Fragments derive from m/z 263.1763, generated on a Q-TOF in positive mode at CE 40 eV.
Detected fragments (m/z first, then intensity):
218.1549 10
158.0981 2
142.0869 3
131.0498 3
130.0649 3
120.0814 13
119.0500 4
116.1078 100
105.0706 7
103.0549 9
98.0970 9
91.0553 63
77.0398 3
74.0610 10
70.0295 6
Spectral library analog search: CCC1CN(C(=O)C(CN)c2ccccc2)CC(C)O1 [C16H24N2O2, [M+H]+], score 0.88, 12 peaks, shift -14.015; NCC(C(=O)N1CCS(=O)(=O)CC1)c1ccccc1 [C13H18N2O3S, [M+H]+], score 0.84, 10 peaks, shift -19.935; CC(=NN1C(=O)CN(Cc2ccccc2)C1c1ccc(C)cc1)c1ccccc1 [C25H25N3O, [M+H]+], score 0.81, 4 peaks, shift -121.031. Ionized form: [M+H]+. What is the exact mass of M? 262.1681. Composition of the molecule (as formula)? C15H22N2O2. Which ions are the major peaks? 218.1549 C14H20NO+, 120.0814 C8H10N+, 116.1078 C6H14NO+, 91.0553 C7H7+, 74.0610 C3H8NO+. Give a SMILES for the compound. CCC1CN(C(=O)C(CN)c2ccccc2)CCO1.
